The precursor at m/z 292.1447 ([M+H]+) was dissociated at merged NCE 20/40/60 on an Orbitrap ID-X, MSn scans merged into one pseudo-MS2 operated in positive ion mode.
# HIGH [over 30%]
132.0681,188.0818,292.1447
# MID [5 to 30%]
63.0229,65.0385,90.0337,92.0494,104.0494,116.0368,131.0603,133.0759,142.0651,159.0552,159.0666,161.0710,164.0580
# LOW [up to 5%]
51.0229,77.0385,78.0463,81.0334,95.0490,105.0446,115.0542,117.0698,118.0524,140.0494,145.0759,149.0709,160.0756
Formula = C18H17N3O
Precursor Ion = C18H18N3O+
Fragments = 188.0818 C10H10N3O+, 133.0759 C8H9N2+, 132.0681 C8H8N2+
Smiles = Cn1cnc2cc(C(=O)N3CCc4ccccc4C3)ccc21
